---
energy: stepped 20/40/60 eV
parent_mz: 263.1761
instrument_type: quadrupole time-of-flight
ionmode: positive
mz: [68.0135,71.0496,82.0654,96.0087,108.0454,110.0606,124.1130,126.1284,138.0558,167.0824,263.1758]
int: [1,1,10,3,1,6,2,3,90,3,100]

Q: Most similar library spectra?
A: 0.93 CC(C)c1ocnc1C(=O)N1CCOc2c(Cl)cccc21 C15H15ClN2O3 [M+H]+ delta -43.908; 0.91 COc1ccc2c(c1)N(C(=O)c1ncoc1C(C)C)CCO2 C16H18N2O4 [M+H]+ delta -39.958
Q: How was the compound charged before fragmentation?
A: [M+H]+
Q: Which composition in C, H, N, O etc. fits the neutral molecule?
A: C15H22N2O2
Q: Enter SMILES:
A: CC(C)c1ocnc1C(=O)N1CC2CCCCC2C1
